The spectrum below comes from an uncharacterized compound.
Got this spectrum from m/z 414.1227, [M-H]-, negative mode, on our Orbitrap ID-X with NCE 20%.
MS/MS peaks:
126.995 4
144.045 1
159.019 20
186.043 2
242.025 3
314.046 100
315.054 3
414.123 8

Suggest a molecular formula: C21H22ClN3O4
Output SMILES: CC(Oc1ccccc1Cl)C(=O)Nc1ccc2onc(CN3CCOCC3)c2c1
